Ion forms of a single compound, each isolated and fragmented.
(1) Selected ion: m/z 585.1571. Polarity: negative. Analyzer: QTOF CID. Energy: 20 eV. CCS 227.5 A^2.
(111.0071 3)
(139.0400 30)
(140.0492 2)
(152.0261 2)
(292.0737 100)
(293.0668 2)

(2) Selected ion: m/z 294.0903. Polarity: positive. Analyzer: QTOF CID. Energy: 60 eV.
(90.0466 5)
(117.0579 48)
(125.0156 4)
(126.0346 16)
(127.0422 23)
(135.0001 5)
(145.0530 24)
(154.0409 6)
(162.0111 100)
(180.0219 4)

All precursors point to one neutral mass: 293.0822 from 585.1571 as [2M-H]-; 293.0830 from 294.0903 as [M+H]+.
- Formula: C15H16ClNO3
- Annotate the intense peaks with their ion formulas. from the [M+H]+ precursor, 162.0111 C9H5ClN+; 145.0530 C9H7NO+; 127.0422 C9H5N+; 126.0346 C9H4N+; 117.0579 C8H7N+
- Enter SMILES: O=C(CC1(C(=O)O)CCC1)N1CCc2ccc(Cl)cc21
